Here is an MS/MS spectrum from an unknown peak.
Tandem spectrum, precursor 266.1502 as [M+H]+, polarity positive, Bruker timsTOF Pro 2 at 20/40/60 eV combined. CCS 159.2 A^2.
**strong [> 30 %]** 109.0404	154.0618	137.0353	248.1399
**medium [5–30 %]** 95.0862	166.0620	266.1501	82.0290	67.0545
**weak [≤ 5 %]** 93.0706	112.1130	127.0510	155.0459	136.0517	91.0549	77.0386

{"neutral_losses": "H2O (water) to 248.1399", "formula": "C13H19N3O3", "rdbe": "6", "groups": "amide, alcohol, methoxy, pyrimidine", "smiles": "COc1cnc(C(=O)NCC2CCCCC2O)nc1"}
